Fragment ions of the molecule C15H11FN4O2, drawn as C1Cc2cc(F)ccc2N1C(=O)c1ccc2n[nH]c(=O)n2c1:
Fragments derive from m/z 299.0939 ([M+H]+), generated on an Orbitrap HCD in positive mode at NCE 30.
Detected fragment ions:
# Strong (above 30% of base peak)
162.0298 [C7H4N3O2+]
# Medium (5-30%)
164.0455 [C7H6N3O2+]; 174.0553; 299.0950 [C15H12FN4O2+]
# Weak (below 5%)
172.0396
